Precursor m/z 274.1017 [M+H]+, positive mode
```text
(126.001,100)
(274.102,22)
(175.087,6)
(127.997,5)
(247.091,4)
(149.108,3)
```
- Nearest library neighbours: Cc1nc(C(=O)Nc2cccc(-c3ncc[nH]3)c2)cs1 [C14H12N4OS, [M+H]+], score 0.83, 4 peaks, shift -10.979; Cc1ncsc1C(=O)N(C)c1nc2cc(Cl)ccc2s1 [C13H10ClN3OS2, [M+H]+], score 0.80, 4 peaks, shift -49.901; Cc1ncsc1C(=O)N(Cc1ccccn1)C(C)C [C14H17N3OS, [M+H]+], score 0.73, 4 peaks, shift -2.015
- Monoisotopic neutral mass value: 273.0936
- Composition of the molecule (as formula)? C14H15N3OS
- Precursor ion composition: C14H16N3OS+
- What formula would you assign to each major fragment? 175.087 C10H11N2O+; 126.001 C5H4NOS+
- Anyone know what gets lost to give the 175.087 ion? C4H5NS
- Substructures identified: amide; pyridine; thiazole
- Structure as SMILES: Cc1ncsc1C(=O)N(Cc1ccccn1)C1CC1
- Instrument: Bruker timsTOF Pro 2
- Energy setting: 20 eV
- Collision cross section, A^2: 158.7
